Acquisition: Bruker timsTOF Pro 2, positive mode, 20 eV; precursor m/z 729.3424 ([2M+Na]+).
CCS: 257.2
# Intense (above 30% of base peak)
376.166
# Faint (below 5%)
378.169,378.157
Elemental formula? C17H27N3O3S. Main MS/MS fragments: 376.166 C17H27N3NaO3S+.
